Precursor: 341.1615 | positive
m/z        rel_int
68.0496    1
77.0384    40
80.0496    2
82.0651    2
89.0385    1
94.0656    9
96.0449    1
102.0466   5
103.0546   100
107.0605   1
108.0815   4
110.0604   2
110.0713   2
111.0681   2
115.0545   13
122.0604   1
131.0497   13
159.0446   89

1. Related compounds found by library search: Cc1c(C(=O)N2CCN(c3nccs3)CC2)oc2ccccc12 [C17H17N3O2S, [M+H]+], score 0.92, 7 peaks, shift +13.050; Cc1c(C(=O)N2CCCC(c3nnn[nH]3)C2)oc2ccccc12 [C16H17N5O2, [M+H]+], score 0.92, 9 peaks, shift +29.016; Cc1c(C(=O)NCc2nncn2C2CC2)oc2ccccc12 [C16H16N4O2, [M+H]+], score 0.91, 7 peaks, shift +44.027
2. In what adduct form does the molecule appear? [M+H]+
3. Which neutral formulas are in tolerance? C12H26Cl2N6O (-0.9 ppm), C18H20N4O3 (+2.0 ppm), C14H25FO8 (+2.6 ppm), C16H22F2N4S (+2.6 ppm), C18H23ClF2N2 (+7.2 ppm); 50 CHNOPSFCl formulas within 10 ppm
4. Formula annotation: C18H20N4O3
5. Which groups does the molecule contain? amide; methoxy; benzene ring; pyrrolidine; furan
6. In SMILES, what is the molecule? COC1CN(C(=O)c2oc3ccccc3c2C)CC1c1cn(C)nn1
7. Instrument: Bruker timsTOF Pro 2
8. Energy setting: 60 eV
9. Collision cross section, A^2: 180.7
